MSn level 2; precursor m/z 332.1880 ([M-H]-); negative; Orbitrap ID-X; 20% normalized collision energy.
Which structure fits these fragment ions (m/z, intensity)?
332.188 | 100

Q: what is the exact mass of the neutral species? 333.1953
Possible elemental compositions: C20H23N5 (-0.2 ppm), C12H24F5N5 (+0.3 ppm), C17H32FNS2 (-2.2 ppm), C17H24FN5O (-3.6 ppm), C9H26ClF2N9 (-4.5 ppm); 9 CHNOPSFCl formulas within 5 ppm
Deduce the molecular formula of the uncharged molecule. C20H23N5
Best-matching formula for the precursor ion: C20H22N5-
